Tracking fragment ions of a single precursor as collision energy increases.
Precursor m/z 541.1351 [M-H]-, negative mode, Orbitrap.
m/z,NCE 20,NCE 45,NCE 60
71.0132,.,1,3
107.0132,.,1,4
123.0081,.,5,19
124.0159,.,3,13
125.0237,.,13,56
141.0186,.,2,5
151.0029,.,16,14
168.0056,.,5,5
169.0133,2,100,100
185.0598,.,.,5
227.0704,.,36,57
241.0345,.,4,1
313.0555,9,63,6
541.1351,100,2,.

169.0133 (C7H5O5-) becomes the base peak at high energy, while 541.1351 (C27H25O12-) holds that role at low energy.
MS2 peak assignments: 313.0555 C13H13O9-, 227.0704 C14H11O3-, 169.0133 C7H5O5-, 151.0029 C7H3O4-, 125.0237 C6H5O3-, 124.0159 C6H4O3-, 123.0081 C6H3O3-. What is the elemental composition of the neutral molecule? C27H26O12. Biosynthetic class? Shikimates and Phenylpropanoids; Stilbenoids; Monomeric stilbenes. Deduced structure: C1(COC(=O)c2cc(O)c(O)c(O)c2)OC(Oc2ccc(C=Cc3cc(O)cc(O)c3)cc2)C(O)C(O)C1O. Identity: Resveratrol 4'-(6-galloylglucoside).
